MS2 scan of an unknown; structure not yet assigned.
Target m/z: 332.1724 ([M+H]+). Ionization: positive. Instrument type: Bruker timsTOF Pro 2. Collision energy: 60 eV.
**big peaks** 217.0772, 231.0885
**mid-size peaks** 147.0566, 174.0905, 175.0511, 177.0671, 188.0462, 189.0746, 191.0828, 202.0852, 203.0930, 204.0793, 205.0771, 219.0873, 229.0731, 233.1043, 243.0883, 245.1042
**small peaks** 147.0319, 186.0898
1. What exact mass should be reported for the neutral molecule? 331.1644
2. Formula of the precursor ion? C16H22N5O3+
3. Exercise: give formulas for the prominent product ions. 245.1042 C12H13N4O2+, 243.0883 C12H11N4O2+, 233.1043 C11H13N4O2+, 231.0885 C11H11N4O2+, 229.0731 C11H9N4O2+, 203.0930 C10H11N4O+, 191.0828 C10H11N2O2+, 188.0462 C9H6N3O2+
4. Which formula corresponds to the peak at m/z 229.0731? C11H9N4O2+
5. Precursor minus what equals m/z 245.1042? C4H9NO
6. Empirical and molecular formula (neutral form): C16H21N5O3
7. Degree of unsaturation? 9
8. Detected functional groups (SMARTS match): lactam, methoxy, aniline nitrogen, benzene ring, piperazine, pyrimidine
9. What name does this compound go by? 4-(4-amino-6,7-dimethoxyquinazolin-2-yl)-1-ethylpiperazin-2-one
10. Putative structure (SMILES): CCN1CCN(c2nc(N)c3cc(OC)c(OC)cc3n2)CC1=O
